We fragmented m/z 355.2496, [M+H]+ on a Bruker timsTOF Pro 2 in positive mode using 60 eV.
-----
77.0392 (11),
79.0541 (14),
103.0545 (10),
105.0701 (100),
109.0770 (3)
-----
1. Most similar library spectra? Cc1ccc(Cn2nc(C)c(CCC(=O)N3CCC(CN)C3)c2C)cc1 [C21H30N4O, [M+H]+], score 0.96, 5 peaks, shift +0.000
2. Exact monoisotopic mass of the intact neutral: 354.2420
3. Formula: C21H30N4O
4. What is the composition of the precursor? C21H31N4O+
5. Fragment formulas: 105.0701 C8H9+; 79.0541 C6H7+; 77.0392 C6H5+
6. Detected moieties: amide; primary amine; benzene ring; pyrrolidine; pyrazole
7. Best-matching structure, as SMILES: Cc1ccc(Cn2nc(C)c(CCC(=O)N3CCCC3CN)c2C)cc1
